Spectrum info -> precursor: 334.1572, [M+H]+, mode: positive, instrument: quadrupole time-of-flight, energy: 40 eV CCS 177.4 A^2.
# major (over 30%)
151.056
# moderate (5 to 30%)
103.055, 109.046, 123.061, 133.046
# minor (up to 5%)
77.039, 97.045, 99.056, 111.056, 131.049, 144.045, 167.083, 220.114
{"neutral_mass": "333.1489", "precursor_ion": "C17H21FN3O3+", "fragments": "151.056 C9H8FO+, 133.046 C9H6F+, 109.046 C7H6F+", "formula": "C17H20FN3O3", "groups": "amide, benzene ring, pyrazole, aryl fluoride", "smiles": "CCc1ccc(F)cc1C(=O)NC1COCC1Oc1cnn(C)c1"}
